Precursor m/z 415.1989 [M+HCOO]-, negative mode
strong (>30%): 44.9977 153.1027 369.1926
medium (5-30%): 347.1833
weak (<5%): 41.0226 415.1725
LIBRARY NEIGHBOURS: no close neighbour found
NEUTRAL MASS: 370.2005
CANDIDATE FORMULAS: C20H26N4O3 (+0.6 ppm), C14H32Cl2N6O (-2.1 ppm), C14H27N8O2P (+3.3 ppm), C18H31N2O4P (-3.9 ppm), C13H23FN10O2 (+4.7 ppm); 29 CHNOPSFCl formulas within 5 ppm
FORMULA: C20H26N4O3
FRAGMENTS: 369.1926 C20H25N4O3-; 153.1027 C8H13N2O-
NEUTRAL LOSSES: CH2O2 (formic acid from the adduct) to 369.1926
RDBE: 10
GROUPS: amide; lactam; urea; benzene ring; pyrrolidine
SMILES: C1CC(=O)N(c2ccc(CNC(=O)N3CCCC3C(=O)NC3CC3)cc2)C1
INSTRUMENT: Orbitrap ID-X
COLLISION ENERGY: 15% (normalized)
